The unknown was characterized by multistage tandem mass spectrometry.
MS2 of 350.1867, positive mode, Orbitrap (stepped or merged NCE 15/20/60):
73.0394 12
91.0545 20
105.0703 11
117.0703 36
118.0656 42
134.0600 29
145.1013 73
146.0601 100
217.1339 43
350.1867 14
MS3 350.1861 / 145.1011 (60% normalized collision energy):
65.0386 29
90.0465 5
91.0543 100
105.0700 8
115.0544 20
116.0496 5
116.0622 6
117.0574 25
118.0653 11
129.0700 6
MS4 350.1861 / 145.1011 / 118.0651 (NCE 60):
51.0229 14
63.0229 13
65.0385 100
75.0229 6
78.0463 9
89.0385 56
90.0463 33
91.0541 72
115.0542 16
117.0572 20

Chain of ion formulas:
C21H24N3O2+, minus C10H11N3O2 gives C11H13+
Question: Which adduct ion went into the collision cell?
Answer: [M+H]+
Question: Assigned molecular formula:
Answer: C21H23N3O2
Question: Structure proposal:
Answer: N(C(=O)NCc1ccc2c(c1)CC(=O)N2)C1CCCCc2ccccc21
